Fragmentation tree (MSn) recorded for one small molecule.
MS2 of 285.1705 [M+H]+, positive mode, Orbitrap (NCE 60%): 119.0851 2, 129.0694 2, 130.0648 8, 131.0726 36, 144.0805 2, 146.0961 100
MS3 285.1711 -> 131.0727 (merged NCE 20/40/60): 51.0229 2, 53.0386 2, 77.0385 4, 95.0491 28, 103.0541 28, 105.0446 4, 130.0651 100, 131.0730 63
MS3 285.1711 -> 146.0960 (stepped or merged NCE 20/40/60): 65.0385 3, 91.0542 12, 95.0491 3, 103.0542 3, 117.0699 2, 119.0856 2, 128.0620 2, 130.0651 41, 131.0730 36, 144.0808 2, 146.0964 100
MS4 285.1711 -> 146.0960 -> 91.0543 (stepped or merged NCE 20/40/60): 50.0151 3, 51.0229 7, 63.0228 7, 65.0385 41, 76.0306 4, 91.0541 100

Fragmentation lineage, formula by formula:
C16H21N4O+ -(C7H12N3O)-> C9H9N+
C16H21N4O+ -(C6H9N3O)-> C10H12N+ -(C3H5N)-> C7H7+
Formula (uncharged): C16H20N4O. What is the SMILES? Cc1ccc2c(c1)N(Cc1nnc3n1CCOCC3)CC2. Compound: 6-methyl-1-({5H,6H,8H,9H-[1,2,4]triazolo[4,3-d][1,4]oxazepin-3-yl}methyl)-2,3-dihydro-1H-indole.
